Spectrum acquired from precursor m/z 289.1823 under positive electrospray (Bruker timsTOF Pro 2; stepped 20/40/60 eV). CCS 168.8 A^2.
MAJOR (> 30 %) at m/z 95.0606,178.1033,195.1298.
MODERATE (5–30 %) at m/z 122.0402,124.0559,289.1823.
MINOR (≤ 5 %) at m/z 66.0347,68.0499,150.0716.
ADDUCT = [M+H]+
FORMULA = C16H21FN4
SMILES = Cc1n[nH]cc1CNC1CCN(c2ccc(F)cc2)CC1
